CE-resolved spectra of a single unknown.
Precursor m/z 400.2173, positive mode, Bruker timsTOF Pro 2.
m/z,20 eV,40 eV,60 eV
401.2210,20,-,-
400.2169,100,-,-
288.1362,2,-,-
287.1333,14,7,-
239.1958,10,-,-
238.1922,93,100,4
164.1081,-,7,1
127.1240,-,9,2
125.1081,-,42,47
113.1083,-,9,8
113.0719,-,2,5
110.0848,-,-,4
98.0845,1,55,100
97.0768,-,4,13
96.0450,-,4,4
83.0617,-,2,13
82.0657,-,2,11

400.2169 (C21H30N5OS+) rules the low-energy spectrum, and 98.0845 (C5H10N2+) rules the high-energy one.
adduct	[M+H]+
formula	C21H29N5OS
smiles	CC(C(=O)NC1CCCC1)N1CCN(Cc2nnc(-c3ccccc3)s2)CC1
